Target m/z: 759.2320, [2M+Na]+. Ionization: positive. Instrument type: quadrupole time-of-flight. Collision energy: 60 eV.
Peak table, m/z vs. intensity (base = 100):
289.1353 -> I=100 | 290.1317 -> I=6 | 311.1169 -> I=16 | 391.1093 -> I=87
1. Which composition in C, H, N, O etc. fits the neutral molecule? C17H21FN2O4S
